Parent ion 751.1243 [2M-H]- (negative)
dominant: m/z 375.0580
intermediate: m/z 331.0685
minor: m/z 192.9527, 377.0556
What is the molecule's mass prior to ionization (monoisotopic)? 376.0660
So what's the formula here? C15H18ClFN2O4S
The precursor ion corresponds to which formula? C30H35Cl2F2N4O8S2-
Instrument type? Bruker timsTOF Pro 2
Collision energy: 40 eV
CCS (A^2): 247.4
